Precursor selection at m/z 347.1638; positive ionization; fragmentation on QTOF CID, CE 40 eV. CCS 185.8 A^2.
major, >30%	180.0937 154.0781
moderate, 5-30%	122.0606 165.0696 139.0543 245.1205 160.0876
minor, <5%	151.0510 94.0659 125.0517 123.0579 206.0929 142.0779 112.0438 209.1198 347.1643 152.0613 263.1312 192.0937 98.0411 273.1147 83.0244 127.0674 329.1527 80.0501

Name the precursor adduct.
[M+H]+
Q: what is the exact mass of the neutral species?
346.1554
Precursor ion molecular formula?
C16H20FN6O2+
Determine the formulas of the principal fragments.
245.1205 C13H14FN4+, 206.0929 C10H12N3O2+, 180.0937 C9H11FN3+, 154.0781 C7H9FN3+, 151.0510 C7H7N2O2+, 142.0779 C6H9FN3+, 125.0517 C6H6FN2+, 122.0606 C7H8NO+
Fragment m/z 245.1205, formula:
C13H14FN4+
Mass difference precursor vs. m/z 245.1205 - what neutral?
C3H6N2O2
What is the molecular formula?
C16H19FN6O2
Anyone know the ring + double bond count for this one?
10
Substructures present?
lactam; aniline nitrogen; pyrimidine; aryl fluoride
Annotation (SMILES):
n1oc(C2CC(=O)N(C3CN(c4ncnc(CC)c4F)C3)C2)nc1C
Any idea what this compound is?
1-[1-(6-ethyl-5-fluoropyrimidin-4-yl)azetidin-3-yl]-4-(3-methyl-1,2,4-oxadiazol-5-yl)pyrrolidin-2-one
